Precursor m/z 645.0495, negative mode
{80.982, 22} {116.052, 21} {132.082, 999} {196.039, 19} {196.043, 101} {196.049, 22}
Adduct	[2M-H]-
Formula	C14H13NO4S2
Precursor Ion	C28H25N2O8S4-
Fragments	196.043 C9H10NO2S-; 132.082 C9H10N-
Smiles	CC1Cc2ccccc2N1S(=O)(=O)c1cc(C(=O)O)cs1
Name	5-[(2-methyl-2,3-dihydro-1H-indol-1-yl)sulfonyl]thiophene-3-carboxylic acid
Instrument	Bruker timsTOF Pro 2
Collision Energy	60 eV
Ccs	231.8
